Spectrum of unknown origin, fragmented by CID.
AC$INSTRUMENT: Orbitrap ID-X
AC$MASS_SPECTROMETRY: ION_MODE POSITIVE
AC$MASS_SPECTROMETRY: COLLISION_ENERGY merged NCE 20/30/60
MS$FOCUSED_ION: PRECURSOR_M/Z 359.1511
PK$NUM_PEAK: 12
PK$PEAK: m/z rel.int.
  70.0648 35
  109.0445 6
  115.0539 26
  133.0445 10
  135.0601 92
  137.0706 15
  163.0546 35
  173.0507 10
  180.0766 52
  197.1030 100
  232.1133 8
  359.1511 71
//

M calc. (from [M+H]+): 359.1511 - 1.0073 = 358.1438 Da
Of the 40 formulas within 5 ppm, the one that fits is C18H19FN4O3 (-0.8 ppm, RDBE 11).
How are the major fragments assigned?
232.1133 C14H15FNO+, loss of C4H5N3O2
197.1030 C8H13N4O2+, loss of C10H7FO
180.0766 C8H10N3O2+, loss of C10H10FNO
135.0601 C9H8F+, loss of C9H12N4O3
133.0445 C9H6F+, loss of C9H14N4O3
115.0539 C9H7+, loss of C9H13FN4O3
70.0648 C4H8N+, loss of C14H12FN3O3; pyrrolinium (proline/pyrrolidine immonium)
The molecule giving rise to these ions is [nH]1c(=O)cc(N2CCC(NC(=O)CC=Cc3ccccc3F)C2)[nH]c1=O (C18H19FN4O3).
